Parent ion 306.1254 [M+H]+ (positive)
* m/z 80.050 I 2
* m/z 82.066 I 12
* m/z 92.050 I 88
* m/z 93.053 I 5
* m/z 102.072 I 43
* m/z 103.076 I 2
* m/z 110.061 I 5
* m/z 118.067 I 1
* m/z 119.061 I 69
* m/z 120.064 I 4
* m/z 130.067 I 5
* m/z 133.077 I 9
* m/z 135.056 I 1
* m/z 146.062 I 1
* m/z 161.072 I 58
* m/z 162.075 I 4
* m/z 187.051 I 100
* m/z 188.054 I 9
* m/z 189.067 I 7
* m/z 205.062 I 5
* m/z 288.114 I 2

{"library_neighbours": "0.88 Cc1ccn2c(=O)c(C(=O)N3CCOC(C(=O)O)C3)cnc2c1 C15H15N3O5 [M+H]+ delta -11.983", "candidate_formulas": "C15H16FN3O3 (+1.8 ppm), C12H20ClF4NO (+3.8 ppm), C13H13F2N7 (-6.3 ppm), C8H19N9S2 (-7.7 ppm); 41 CHNOPSFCl formulas within 10 ppm", "formula": "C15H16FN3O3", "smiles": "Cc1ccn2c(=O)c(C(=O)N3CC(F)CC3CO)cnc2c1", "name": "3-[(2S,4S)-4-fluoro-2-(hydroxymethyl)pyrrolidine-1-carbonyl]-8-methyl-4H-pyrido[1,2-a]pyrimidin-4-one", "instrument": "Bruker timsTOF Pro 2", "collision_energy": "40 eV", "ccs": "169.8"}
